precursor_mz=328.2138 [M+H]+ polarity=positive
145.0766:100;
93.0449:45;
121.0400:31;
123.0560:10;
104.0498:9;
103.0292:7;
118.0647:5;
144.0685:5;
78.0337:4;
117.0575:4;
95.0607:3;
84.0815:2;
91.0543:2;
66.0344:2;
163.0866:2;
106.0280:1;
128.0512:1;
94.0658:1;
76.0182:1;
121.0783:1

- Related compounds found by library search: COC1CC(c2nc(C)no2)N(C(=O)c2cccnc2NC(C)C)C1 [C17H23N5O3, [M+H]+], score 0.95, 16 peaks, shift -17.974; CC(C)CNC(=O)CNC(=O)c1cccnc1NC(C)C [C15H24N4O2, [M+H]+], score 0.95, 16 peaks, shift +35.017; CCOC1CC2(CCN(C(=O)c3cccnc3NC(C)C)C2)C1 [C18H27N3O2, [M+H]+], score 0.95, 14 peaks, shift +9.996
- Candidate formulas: C18H25N5O (+1.9 ppm), C13H31FN3O3P (-6.7 ppm), C15H29N5OS (-8.4 ppm); 17 CHNOPSFCl formulas within 10 ppm
- Which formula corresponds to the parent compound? C18H25N5O
- Annotated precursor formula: C18H26N5O+
- Can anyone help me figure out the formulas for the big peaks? 145.0766 C9H9N2+, 144.0685 C9H8N2+, 123.0560 C6H7N2O+, 121.0400 C6H5N2O+, 118.0647 C8H8N+, 104.0498 C7H6N+, 103.0292 C6H3N2+, 93.0449 C5H5N2+
- Diagnostic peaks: 84.0815 = tetrahydropyridinium (piperidine type)
- Which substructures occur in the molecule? amide, pyridine, piperidine, pyrazole
- Proposed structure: CC(C)Nc1ncccc1C(=O)N1CCC(c2c[nH]nc2C)CC1
- Instrument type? Bruker timsTOF Pro 2
- Collision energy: 60 eV
- Collision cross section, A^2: 187.1
